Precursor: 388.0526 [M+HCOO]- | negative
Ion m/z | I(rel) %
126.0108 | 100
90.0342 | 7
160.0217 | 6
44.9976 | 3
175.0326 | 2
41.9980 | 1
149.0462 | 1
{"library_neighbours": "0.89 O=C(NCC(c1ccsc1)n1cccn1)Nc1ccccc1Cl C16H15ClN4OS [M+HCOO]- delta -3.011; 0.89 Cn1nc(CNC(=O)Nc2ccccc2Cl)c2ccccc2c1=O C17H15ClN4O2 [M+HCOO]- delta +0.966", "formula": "C17H14ClN3OS", "precursor_ion": "C18H15ClN3O3S-", "smiles": "O=C(NCc1ccnc(-c2cccs2)c1)Nc1ccccc1Cl", "instrument": "Orbitrap ID-X", "collision_energy": "60% (normalized)"}
